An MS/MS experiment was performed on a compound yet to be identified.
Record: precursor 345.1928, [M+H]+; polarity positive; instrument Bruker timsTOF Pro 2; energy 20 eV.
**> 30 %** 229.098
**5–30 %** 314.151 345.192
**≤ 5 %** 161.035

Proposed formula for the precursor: C18H25N4O3+
State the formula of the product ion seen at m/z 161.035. C8H5N2O2+
Losses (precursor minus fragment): CH5N (methylamine) to 314.151
Best-fit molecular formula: C18H24N4O3
Number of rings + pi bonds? 9
Annotated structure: CNC(=O)CCN(C)C(=O)c1ccc2c(c1)[nH]c(=O)n2C1CCCC1
Can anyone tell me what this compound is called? 3-[1-(1-cyclopentyl-2-oxo-2,3-dihydro-1H-1,3-benzodiazol-5-yl)-N-methylformamido]-N-methylpropanamide
